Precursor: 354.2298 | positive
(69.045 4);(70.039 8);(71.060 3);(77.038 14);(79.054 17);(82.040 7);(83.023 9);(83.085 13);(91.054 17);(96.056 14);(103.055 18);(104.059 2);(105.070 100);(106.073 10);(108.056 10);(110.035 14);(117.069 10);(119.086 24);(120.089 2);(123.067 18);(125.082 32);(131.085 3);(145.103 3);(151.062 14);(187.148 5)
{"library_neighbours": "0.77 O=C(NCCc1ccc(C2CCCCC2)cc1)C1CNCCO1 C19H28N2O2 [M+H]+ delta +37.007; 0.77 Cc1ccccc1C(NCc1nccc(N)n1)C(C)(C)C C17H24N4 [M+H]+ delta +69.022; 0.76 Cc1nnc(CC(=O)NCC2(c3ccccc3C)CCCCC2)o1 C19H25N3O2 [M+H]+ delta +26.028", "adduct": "[M+H]+", "neutral_mass": "353.2216", "candidate_formulas": "C20H27N5O (+2.7 ppm), C12H31N7O3S (+4.6 ppm), C16H33ClFN3O2 (-5.7 ppm), C15H27F4N5 (+6.4 ppm); 21 CHNOPSFCl formulas within 10 ppm", "formula": "C20H27N5O", "fragments": "125.082 C5H9N4+, 123.067 C5H7N4+, 119.086 C9H11+, 105.070 C8H9+, 103.055 C8H7+, 91.054 C7H7+, 79.054 C6H7+, 77.038 C6H5+", "smiles": "c1(C2CCCCC2)ccc(CCNC(=O)N2CCn3ncnc3C2)cc1", "instrument": "Bruker timsTOF Pro 2", "collision_energy": "60 eV", "ccs": "187.4"}
